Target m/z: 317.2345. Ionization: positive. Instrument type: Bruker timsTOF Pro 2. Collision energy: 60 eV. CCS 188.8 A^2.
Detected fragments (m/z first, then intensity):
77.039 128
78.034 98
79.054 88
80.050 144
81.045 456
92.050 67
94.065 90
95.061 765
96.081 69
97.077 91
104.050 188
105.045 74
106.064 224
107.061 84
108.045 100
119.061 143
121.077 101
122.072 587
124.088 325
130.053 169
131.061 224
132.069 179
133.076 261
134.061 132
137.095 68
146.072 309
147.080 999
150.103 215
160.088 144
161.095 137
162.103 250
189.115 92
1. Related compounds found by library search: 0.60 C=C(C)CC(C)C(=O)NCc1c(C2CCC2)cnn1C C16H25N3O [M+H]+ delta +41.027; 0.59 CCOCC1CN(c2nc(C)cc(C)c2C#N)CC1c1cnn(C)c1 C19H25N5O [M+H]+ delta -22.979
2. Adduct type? [M+H]+
3. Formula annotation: C18H28N4O
4. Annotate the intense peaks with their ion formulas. 162.103 C9H12N3+, 150.103 C8H12N3+, 147.080 C10H11O+, 146.072 C8H8N3+, 124.088 C6H10N3+, 122.072 C6H8N3+, 106.064 C7H8N+, 95.061 C5H7N2+
5. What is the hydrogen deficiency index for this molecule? 7
6. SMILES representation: CCC1CCC(N(C(=O)c2cc(C)nc(NC)n2)C2CC2)CC1
